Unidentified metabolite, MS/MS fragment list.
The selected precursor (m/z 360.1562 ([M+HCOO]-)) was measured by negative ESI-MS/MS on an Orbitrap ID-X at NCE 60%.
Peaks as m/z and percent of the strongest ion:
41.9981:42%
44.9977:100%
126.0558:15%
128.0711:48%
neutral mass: 315.1583
precursor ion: C18H22N3O5-
fragments: 128.0711 C6H10NO2-; 126.0558 C6H8NO2-; 41.9981 CNO-
diagnostic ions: 41.9981 = cyanate
formula: C17H21N3O3
rdbe: 9
groups: amide; methoxy; benzene ring; pyridine
smiles: COc1ccc2ccc(NCC3(C(N)=O)CCOCC3)nc2c1
